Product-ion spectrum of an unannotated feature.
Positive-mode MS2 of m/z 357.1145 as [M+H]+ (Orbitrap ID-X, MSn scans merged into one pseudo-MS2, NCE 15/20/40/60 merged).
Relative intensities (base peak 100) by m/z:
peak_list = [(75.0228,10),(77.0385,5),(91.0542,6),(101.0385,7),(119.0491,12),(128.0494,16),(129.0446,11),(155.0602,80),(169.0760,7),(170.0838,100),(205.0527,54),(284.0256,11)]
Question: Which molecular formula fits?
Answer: C15H21ClN4O2S
Question: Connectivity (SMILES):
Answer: CCN(CC)S(=O)(=O)NC(c1ccc(Cl)cc1)c1nccn1C
